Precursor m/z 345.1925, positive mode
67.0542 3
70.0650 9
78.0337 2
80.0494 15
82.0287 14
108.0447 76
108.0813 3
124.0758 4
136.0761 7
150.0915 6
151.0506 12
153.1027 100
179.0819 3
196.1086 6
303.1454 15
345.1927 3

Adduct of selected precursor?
[M+H]+
Exact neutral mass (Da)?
344.1848
Formulas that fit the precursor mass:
C11H24N10OS (-0.9 ppm), C18H24N4O3 (+1.1 ppm), C12H29ClN4O5 (+7.5 ppm), C13H30F2N4S2 (-8.1 ppm), C16H31F3S2 (+9.6 ppm); 43 CHNOPSFCl formulas within 10 ppm
Based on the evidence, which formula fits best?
C18H24N4O3
Propose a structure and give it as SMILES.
Cc1cc(C2CCCN2C(=O)NCc2cccnc2OC(C)C)on1
Instrument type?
Bruker timsTOF Pro 2
Which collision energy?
stepped 20/40/60 eV
CCS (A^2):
175.6
